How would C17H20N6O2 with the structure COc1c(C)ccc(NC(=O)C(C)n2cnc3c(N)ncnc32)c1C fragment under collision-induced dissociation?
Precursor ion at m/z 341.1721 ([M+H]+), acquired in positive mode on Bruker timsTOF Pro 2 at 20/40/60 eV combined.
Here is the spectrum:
strong (>30%): 341.173 [C17H21N6O2+] 136.063 [C5H6N5+]
medium (5-30%): 148.072 [C7H8N4+] 176.071 [C10H10NO2+] 162.080 119.036 [C5H3N4+] 191.095 178.123 [C11H16NO+] 163.096
weak (<5%): 190.075 206.118 [C12H16NO2+] 175.100 91.055 [C7H7+] 120.081 [C8H10N+] 160.076 [C10H10NO+]
Collision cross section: 186.7
